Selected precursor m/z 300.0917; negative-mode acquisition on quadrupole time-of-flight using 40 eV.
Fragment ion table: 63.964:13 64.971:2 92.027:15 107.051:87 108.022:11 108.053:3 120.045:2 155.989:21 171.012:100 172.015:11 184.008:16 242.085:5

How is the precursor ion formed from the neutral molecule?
[M-H]-
Neutral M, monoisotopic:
301.0984
Precursor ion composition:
C13H18NO5S-
Fragment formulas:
242.085 C11H16NO3S-; 184.008 C7H6NO3S-; 171.012 C7H7O3S-; 155.989 C6H4O3S-; 107.051 C7H7O-; 92.027 C6H4O-; 63.964 O2S-
The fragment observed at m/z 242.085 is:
C11H16NO3S-
Proposed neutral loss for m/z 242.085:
C2H2O2
Which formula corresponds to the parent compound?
C13H19NO5S
How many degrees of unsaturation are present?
5
Substructures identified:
carboxylic acid; methoxy; sulfonamide; benzene ring
Structure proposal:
COc1ccc(S(=O)(=O)N(CC(=O)O)CC(C)C)cc1
